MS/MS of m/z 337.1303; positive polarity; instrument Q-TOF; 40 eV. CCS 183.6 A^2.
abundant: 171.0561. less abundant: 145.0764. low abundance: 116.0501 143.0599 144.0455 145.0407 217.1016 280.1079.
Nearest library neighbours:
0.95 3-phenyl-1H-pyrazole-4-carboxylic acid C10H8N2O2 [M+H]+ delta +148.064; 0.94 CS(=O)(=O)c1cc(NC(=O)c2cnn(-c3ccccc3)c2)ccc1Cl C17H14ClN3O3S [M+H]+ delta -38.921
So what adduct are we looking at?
[M+H]+
neutral_monoisotopic_mass:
336.1222
Neutral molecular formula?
C18H16N4O3
Q: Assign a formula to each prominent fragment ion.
171.0561 C10H7N2O+, 145.0764 C9H9N2+
SMILES:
NC(=O)COc1cccc(NC(=O)c2cnn(-c3ccccc3)c2)c1
